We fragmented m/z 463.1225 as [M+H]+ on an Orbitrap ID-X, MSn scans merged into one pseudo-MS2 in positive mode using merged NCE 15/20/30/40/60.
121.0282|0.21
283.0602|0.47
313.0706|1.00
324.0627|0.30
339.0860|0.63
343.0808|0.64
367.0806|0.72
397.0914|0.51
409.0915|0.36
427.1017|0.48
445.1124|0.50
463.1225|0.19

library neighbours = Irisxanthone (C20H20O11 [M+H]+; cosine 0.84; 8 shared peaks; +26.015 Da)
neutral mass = 462.1162
candidate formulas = C15H24F6O7S (+1.1 ppm), C20H28Cl2N2O4S (+1.2 ppm), C22H22O11 (-2.1 ppm), C22H24ClF4O2P (+3.0 ppm), C14H29Cl2N6O3PS (+3.4 ppm); 187 CHNOPSFCl formulas within 5 ppm
formula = C22H22O11
precursor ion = C22H23O11+
np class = Shikimates and Phenylpropanoids; Flavonoids
name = Swertiajaponin
smiles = COc1cc2oc(-c3ccc(O)c(O)c3)cc(=O)c2c(O)c1C1OC(CO)C(O)C(O)C1O
reported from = Swertia japonica, Swertia leducii, Knautia montana, Cephalaria leucantha, among others
